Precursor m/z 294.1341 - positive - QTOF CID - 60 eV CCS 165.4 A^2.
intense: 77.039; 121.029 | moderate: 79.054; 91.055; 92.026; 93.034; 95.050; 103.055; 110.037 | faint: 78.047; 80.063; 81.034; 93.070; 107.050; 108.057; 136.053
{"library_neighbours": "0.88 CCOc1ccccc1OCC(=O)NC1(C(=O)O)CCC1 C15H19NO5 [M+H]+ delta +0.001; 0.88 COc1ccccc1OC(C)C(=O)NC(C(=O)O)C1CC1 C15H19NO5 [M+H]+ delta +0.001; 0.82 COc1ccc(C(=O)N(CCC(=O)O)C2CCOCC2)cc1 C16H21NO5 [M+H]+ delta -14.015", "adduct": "[M+H]+", "formula": "C15H19NO5", "rdbe": "7", "smiles": "CCOc1ccccc1OCC(=O)N(CC(=O)O)C1CC1"}
